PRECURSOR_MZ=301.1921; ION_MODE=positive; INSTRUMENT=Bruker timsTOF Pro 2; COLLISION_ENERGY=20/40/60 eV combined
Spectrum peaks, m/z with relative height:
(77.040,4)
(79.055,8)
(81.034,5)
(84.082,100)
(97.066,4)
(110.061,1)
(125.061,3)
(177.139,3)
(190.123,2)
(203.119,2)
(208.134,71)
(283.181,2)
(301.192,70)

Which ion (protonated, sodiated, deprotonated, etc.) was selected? [M+H]+
Determine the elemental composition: C18H24N2O2
2D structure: C1CC(Nc2ccccc2)CN(C(=O)C2CC3CCC2O3)C1
